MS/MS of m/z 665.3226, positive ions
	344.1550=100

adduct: [2M+Na]+
formula: C14H22F3N3O2
instrument: Bruker timsTOF Pro 2
collision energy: 20 eV
ccs: 247.9
